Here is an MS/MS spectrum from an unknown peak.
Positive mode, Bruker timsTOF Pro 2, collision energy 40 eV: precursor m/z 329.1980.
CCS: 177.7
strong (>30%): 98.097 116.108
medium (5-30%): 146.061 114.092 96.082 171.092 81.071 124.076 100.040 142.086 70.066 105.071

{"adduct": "[M+H]+", "precursor_ion": "C18H25N4O2+", "formula": "C18H24N4O2", "smiles": "c1(CNC(=O)N2CCC(O)CC2C)cccc(Cn2cccn2)c1"}
